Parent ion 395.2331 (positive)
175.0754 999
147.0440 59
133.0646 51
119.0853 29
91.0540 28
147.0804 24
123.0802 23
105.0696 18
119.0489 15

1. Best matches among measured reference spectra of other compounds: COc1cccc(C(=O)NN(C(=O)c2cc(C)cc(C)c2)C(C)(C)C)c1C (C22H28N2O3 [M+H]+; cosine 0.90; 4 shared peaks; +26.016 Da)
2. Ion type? [M+H]+
3. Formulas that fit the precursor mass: C24H30N2O3 (+0.5 ppm), C16H31F5N2O3 (+0.9 ppm), C19H33F3N2OS (-1.9 ppm), C16H34N4O5S (+2.1 ppm), C19H31ClN6O (+2.6 ppm); 26 CHNOPSFCl formulas within 5 ppm
4. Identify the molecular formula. C24H30N2O3
5. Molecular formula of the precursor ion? C24H31N2O3+
6. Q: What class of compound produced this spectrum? 1-benzopyrans
7. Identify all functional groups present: amide, benzene ring
8. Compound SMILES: Cc1cc(C)cc(C(=O)N(NC(=O)c2ccc3c(c2C)CCCO3)C(C)(C)C)c1
9. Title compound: chromafenozide
10. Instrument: Orbitrap ID-X
11. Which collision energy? NCE 15/20/60 merged
